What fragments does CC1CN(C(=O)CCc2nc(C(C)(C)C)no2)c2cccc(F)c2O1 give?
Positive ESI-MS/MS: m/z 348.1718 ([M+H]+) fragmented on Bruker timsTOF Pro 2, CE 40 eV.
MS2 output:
138.0353(29) C7H5FNO+;166.0669(37) C9H9FNO+;168.0824(84) C9H11FNO+;180.0825(50) C10H11FNO+;194.0619(21) C10H9FNO2+;204.0824(25) C12H11FNO+;222.0932(100) C12H13FNO2+;250.0877(53)
CCS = 186.2
